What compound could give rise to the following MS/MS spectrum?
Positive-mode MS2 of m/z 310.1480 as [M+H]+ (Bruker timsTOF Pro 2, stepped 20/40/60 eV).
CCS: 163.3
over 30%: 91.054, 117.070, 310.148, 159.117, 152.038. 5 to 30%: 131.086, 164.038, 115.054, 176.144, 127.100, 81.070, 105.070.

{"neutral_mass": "309.1399", "precursor_ion": "C16H24NO3S+", "fragments": "159.117 C12H15+, 152.038 C4H10NO3S+, 131.086 C10H11+, 117.070 C9H9+, 91.054 C7H7+", "diagnostic_ions": "91.054 = benzyl/tropylium", "formula": "C16H23NO3S", "rdbe": "6", "groups": "amide; benzene ring; pyrrolidine", "smiles": "CC(C(=O)N1CCCC1CCc1ccccc1)S(C)(=O)=O"}
